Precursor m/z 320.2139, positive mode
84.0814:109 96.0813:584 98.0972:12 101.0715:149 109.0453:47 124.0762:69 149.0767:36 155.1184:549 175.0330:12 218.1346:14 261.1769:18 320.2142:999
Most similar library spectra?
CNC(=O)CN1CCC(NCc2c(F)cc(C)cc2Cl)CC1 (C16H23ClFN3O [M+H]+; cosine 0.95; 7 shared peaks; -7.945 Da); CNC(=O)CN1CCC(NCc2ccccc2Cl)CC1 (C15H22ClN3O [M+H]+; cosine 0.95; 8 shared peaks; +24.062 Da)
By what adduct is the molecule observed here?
[M+H]+
Formula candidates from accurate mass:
C18H26FN3O (+2.0 ppm), C17H31ClFNO (-3.7 ppm), C21H25N3 (+5.6 ppm); 13 CHNOPSFCl formulas within 10 ppm
What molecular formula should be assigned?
C18H26FN3O
Best-matching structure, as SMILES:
CNC(=O)CN1CCC(NC2CC(c3ccccc3F)C2)CC1
Instrument:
Bruker timsTOF Pro 2
Energy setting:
stepped 20/40/60 eV
Collision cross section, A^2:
178.3
